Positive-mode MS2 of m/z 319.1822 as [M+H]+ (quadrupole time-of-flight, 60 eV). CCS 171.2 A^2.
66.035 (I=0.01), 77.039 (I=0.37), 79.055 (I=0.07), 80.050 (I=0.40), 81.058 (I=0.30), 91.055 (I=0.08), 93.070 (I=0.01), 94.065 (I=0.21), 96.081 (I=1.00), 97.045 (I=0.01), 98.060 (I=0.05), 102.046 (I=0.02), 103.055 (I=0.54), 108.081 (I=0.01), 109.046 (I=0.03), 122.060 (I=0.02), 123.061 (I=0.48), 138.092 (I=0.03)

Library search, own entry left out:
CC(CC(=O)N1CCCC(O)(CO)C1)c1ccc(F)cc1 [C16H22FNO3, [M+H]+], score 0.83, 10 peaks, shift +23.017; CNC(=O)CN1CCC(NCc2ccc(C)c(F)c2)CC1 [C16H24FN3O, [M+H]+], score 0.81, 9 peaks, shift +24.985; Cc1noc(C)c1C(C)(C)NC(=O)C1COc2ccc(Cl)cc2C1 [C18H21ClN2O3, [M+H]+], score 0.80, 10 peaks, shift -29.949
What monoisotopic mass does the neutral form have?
318.1744
Which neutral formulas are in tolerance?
C11H23FN8S (-0.4 ppm), C20H27ClO (-0.4 ppm), C18H23FN2O2 (+1.8 ppm), C16H22F4N2 (+9.5 ppm); 24 CHNOPSFCl formulas within 10 ppm
Candidate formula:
C18H23FN2O2
Compound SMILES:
Cc1noc(C)c1C(C)(C)NC(=O)CC(C)c1ccc(F)cc1
Compound:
N-[2-(3,5-dimethyl-1,2-oxazol-4-yl)propan-2-yl]-3-(4-fluorophenyl)butanamide
